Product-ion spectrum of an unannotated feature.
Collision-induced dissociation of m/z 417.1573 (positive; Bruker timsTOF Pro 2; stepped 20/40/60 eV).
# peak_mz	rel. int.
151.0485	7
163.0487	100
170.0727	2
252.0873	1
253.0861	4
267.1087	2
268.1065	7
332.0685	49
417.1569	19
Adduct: [M+H]+
Formula: C18H23F3N4O2S
Smiles: Cc1ccc(S(=O)(=O)N2CCCCC2)cc1NCc1nccn1CC(F)(F)F
